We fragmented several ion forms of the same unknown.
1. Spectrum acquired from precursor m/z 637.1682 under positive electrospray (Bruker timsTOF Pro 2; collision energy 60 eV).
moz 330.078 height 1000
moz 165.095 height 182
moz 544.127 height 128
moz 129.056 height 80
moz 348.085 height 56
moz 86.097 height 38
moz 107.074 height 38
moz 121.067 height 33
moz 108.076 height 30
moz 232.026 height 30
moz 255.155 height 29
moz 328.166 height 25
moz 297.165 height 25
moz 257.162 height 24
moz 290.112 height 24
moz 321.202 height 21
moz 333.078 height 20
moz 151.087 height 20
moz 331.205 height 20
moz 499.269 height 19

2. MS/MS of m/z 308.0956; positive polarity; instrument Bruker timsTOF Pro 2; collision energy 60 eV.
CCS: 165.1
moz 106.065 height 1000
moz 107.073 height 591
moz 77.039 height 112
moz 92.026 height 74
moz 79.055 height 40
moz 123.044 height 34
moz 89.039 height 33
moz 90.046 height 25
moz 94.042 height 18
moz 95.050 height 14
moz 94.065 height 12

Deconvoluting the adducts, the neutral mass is 307.0895 from 637.1682 as [2M+Na]+, 307.0883 from 308.0956 as [M+H]+.
1. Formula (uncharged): C15H17NO4S
2. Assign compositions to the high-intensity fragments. from the [2M+Na]+ precursor, 330.078 C15H17NNaO4S+, 107.074 C7H9N+
3. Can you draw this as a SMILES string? COc1ccc(OC)c(S(=O)(=O)Nc2ccccc2C)c1
